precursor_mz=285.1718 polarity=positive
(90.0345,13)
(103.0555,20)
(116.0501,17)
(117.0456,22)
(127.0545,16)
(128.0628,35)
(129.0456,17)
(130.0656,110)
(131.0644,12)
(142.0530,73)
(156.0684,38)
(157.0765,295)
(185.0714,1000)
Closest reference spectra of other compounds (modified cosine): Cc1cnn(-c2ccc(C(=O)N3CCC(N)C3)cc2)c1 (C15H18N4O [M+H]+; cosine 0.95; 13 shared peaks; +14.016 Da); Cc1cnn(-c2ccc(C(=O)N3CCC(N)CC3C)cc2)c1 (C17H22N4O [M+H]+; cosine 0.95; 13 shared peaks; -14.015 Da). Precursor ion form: [M+H]+. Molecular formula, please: C16H20N4O. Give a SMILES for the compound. Cc1cnn(-c2ccc(C(=O)N3CCCC(N)C3)cc2)c1. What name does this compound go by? 1-[4-(4-methyl-1H-pyrazol-1-yl)benzoyl]piperidin-3-amine. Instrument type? Bruker timsTOF Pro 2. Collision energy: 40 eV. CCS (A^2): 175.8.
